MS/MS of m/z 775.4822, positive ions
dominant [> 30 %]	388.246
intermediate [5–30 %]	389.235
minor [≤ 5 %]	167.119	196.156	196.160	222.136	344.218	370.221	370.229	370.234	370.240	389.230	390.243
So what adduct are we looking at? [2M+H]+
Predicted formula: C19H29N7O2
Putative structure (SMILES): CC1Cc2c(nn(C)c2C(=O)N2CCC(c3nc(N(C)C)n[nH]3)CC2)C(C)O1
MS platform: Bruker timsTOF Pro 2
Which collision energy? 40 eV
